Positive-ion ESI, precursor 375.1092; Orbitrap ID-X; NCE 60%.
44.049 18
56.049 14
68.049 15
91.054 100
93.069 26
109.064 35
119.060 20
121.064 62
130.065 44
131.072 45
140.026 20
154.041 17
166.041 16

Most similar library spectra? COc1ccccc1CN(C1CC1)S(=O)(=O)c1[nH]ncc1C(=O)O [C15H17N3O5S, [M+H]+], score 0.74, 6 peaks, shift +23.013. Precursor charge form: [M+H]+. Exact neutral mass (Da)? 374.1033. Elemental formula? C19H19ClN2O4. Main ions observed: 140.026 C7H7ClN+, 131.072 C9H9N+, 130.065 C9H8N+, 121.064 C8H9O+, 109.064 C7H9O+, 93.069 C7H9+, 91.054 C7H7+, 44.049 C2H6N+. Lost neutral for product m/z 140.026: C12H13NO4. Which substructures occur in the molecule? amide; carbamate; benzene ring; aryl chloride. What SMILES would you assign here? O1C(=O)N(c2cccc(Cl)c2)CC1CNC(=O)COc1ccccc1C.
